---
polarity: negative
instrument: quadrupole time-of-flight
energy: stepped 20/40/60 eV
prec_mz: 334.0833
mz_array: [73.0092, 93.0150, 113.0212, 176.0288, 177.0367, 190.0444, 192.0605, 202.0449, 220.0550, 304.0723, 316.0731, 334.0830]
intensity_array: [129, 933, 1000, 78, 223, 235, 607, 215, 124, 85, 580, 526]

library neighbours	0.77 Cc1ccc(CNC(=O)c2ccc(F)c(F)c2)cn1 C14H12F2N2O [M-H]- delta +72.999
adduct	[M-H]-
formula	C16H15F2N3OS
fragments	316.0731 C16H12F2N3S-, 304.0723 C15H12F2N3S-, 220.0550 C10H10N3OS-, 202.0449 C10H8N3S-, 192.0605 C9H10N3S-, 190.0444 C9H8N3S-, 113.0212 C6H3F2-, 93.0150 C6H2F-
neutral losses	H2O (water) to 316.0731; CH2O (formaldehyde) to 304.0723
smiles	OCCn1nc(-c2cccs2)cc1NCc1cc(F)ccc1F
